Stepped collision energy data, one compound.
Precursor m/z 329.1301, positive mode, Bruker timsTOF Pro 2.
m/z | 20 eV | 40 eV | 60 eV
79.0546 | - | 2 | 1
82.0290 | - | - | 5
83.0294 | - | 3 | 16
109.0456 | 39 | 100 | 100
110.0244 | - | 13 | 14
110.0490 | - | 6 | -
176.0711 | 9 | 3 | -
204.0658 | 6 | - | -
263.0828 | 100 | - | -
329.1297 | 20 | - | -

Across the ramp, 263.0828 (C13H12FN2O3+) is the base peak at the low end and 109.0456 (C7H6F+) at the high end.
{"adduct": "[M+H]+", "fragments": "263.0828 C13H12FN2O3+; 109.0456 C7H6F+", "formula": "C18H17FN2O3", "smiles": "O=C(CN1C(=O)C2C3C=CC(C3)C2C1=O)NCc1cccc(F)c1"}
